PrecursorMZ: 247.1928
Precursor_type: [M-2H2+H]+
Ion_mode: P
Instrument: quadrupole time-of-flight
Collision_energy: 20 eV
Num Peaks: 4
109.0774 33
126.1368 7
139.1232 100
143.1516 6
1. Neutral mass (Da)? 250.2157
2. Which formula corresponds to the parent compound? C14H26N4
3. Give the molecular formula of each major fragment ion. 139.1232 C8H15N2+; 109.0774 C6H9N2+
4. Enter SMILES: Cc1n[nH]c(C)c1CNCC1(N(C)C)CCCC1
